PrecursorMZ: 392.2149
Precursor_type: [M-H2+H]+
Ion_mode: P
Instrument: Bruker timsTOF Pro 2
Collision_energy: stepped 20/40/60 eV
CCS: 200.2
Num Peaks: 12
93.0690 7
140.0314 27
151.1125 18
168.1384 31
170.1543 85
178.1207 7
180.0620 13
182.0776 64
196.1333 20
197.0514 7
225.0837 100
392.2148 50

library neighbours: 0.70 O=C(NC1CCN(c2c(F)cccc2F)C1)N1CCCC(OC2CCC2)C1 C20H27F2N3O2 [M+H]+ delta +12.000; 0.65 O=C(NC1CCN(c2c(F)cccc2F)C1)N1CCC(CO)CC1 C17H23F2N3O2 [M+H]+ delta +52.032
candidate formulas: C21H29F2N3O2 (+1.2 ppm), C24H31N3S (-1.5 ppm), C18H30F3N3O3 (-1.7 ppm), C19H37ClNO3P (+8.4 ppm); 47 CHNOPSFCl formulas within 10 ppm
formula: C21H29F2N3O2
fragments: 225.0837 C11H11F2N2O+, 182.0776 C10H10F2N+, 170.1543 C10H20NO+, 168.1384 C10H18NO+, 140.0314 C7H4F2N+
smiles: O=C(NC1CCN(c2c(F)cccc2F)C1)N1CCCC(C2CCCCO2)C1
name: N-[1-(2,6-difluorophenyl)pyrrolidin-3-yl]-3-(oxan-2-yl)piperidine-1-carboxamide
